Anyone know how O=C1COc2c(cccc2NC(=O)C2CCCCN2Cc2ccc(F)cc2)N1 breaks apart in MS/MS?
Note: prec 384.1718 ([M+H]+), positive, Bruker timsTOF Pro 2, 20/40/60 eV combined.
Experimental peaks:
109.0459	100
192.1196	87
384.1722	57
84.0817	7
83.0299	5
